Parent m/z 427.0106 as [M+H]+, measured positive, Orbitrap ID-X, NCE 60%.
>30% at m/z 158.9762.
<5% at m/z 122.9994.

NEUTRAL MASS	426.0030
FORMULA	C18H16Cl2N2O2S2
PRECURSOR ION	C18H17Cl2N2O2S2+
FRAGMENTS	158.9762 C7H5Cl2+
SMILES	O=S1(=O)CC2N=C(SCc3c(Cl)cccc3Cl)N(c3ccccc3)C2C1
